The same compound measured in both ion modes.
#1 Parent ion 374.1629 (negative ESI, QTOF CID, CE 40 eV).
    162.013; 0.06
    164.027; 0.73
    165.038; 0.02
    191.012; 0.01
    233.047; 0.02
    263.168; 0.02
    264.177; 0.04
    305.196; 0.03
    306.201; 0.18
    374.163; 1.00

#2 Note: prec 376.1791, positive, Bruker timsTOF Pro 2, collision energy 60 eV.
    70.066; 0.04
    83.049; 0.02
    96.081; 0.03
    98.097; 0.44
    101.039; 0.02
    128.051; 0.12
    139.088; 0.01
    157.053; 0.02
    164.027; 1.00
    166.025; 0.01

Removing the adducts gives 375.1702 from 374.1629 as [M-H]-, 375.1718 from 376.1791 as [M+H]+.
Predicted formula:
C20H26ClN3O2
Peak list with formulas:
from the [M-H]- precursor, 164.027 C9H7ClN-; 162.013 C9H5ClN-
Which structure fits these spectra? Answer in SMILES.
c1cc2c(CC(=O)NC3CCN(CC4CCOC4)CC3)c[nH]c2cc1Cl
